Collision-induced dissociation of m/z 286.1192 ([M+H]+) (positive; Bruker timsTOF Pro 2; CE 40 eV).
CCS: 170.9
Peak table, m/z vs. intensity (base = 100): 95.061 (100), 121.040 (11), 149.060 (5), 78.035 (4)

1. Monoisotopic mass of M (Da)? 285.1113
2. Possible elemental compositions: C7H17ClFN7O2 (+1.0 ppm), C15H15N3O3 (+2.0 ppm), C9H16N7O2P (+5.7 ppm), C7H20ClN7OS (-6.8 ppm), C10H21FNO5P (-7.8 ppm); 29 CHNOPSFCl formulas within 10 ppm
3. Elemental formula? C15H15N3O3
4. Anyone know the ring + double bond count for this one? 10
5. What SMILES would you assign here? O=C(NCc1cccc2c1OCCO2)Nc1ccncc1
